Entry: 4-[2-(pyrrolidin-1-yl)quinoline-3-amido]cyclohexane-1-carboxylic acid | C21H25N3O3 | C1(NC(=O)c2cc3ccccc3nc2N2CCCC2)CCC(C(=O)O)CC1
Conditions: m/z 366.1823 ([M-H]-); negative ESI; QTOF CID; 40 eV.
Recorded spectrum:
# small peaks (0-5%)
167.0606
# mid-size peaks (5-30%)
366.1833 128.0509 124.0762
# big peaks (30-100%)
169.0760 168.0671
CCS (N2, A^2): 194.1
